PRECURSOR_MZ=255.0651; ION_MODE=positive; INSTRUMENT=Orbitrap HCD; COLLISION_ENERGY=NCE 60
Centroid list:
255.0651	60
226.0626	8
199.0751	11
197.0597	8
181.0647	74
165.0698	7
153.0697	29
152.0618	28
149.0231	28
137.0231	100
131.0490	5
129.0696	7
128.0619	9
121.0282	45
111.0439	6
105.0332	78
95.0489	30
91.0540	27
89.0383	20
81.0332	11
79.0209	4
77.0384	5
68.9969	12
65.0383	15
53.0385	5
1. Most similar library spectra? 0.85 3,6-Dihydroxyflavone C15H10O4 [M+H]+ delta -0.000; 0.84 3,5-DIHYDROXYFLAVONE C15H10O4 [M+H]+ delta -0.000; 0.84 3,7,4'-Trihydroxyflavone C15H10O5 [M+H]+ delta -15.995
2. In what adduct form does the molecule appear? [M+H]+
3. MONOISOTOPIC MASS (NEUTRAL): 254.0579
4. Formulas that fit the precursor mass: C15H10O4 (-0.3 ppm), C8H10N6O2S (-3.0 ppm), C12H11FO5 (-4.8 ppm), C10H19ClOS2 (+4.9 ppm); 16 CHNOPSFCl formulas within 5 ppm
5. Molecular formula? C15H10O4
6. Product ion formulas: 226.0626 C14H10O3+, 149.0231 C8H5O3+, 77.0384 C6H5+
7. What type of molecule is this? Phenylpropanoids and polyketides / Flavonoids
8. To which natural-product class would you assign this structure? Shikimates and Phenylpropanoids; Flavonoids
9. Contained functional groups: phenol, benzene ring
10. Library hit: 3,7-dihydroxyflavone
11. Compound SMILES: O=c1c(O)c(-c2ccccc2)oc2cc(O)ccc12
